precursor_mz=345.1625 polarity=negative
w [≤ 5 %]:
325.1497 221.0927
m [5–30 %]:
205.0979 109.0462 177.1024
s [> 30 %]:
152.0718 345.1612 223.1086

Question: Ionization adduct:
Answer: [M-H]-
Question: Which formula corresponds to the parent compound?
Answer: C19H23FN2O3
Question: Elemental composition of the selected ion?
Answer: C19H22FN2O3-
Question: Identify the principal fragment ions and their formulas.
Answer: 223.1086 C11H15N2O3-, 205.0979 C11H13N2O2-, 152.0718 C8H10NO2-
Question: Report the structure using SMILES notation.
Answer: CC(C(=O)NCCc1cccc(F)c1)N1C(=O)C2CCCCC2C1=O
Question: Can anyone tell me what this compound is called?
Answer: (2S)-2-(1,3-dioxo-octahydro-1H-isoindol-2-yl)-N-[2-(3-fluorophenyl)ethyl]propanamide
Question: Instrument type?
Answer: Bruker timsTOF Pro 2
Question: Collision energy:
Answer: 20/40/60 eV combined
Question: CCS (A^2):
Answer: 182.2
